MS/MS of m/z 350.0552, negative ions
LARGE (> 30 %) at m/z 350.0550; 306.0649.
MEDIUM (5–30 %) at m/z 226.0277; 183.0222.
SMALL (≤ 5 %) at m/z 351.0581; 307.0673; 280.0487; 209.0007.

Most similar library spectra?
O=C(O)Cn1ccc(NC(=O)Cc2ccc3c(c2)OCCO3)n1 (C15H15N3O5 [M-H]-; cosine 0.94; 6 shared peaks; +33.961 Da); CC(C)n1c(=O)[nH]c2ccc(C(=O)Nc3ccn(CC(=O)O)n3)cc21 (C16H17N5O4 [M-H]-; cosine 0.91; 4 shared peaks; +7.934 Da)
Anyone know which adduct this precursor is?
[M-H]-
Candidate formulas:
C8H13F4N5O4S (+0.1 ppm), C15H14ClN3O5 (+0.8 ppm), C15H10N7O2P (-2.5 ppm), C21H9N3O3 (-5.5 ppm), C12H14FNO10 (+6.6 ppm); 113 CHNOPSFCl formulas within 10 ppm
Molecular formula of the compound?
C15H14ClN3O5
Calculated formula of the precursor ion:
C15H13ClN3O5-
What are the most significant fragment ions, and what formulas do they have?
306.0649 C14H13ClN3O3-, 280.0487 C12H11ClN3O3-, 226.0277 C10H9ClNO3-, 183.0222 C9H8ClO2-
Which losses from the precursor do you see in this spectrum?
CO2 (carbon dioxide) to 306.0649
Structural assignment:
O=C(O)Cn1ccc(NC(=O)Cc2cc(Cl)c3c(c2)OCCO3)n1
MS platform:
Bruker timsTOF Pro 2
Collision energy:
20 eV
Collision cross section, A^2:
171.1
